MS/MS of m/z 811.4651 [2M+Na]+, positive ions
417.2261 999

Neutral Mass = 394.2369
Formula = C23H30N4O2
Instrument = Bruker timsTOF Pro 2
Collision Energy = 40 eV
Ccs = 284.1
